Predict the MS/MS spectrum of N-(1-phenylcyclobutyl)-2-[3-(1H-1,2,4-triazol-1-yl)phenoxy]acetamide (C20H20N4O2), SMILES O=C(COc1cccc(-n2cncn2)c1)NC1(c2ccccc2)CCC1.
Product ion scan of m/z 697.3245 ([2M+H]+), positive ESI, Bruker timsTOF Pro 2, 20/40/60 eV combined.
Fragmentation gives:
m/z:131.086 | int:0.14 | ann:C10H11+; m/z:219.090 | int:0.07 | ann:C10H11N4O2+; m/z:321.134 | int:0.05 | ann:C18H17N4O2+; m/z:349.167 | int:1.00 | ann:C20H21N4O2+
